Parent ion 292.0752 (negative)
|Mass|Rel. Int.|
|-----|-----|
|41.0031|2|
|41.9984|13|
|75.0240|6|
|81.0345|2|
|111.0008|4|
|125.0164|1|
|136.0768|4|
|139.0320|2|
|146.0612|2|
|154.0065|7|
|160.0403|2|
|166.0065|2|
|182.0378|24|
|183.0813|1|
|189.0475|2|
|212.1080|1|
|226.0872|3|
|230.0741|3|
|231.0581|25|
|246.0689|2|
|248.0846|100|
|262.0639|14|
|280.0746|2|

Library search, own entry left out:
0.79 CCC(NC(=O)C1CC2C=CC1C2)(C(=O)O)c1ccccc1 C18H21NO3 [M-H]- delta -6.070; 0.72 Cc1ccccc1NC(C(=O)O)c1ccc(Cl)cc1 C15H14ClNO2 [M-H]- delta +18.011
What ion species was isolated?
[M-H]-
Calculate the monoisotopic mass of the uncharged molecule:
293.0819
What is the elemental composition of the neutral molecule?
C15H16ClNO3
Peaks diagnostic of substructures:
41.9984 = cyanate
IHD?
8
Compound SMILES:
O=C(CC1C=CCC1)NC(C(=O)O)c1ccc(Cl)cc1
Which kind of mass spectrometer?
Orbitrap ID-X, MSn scans merged into one pseudo-MS2
CE:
merged NCE 15/20/40/60
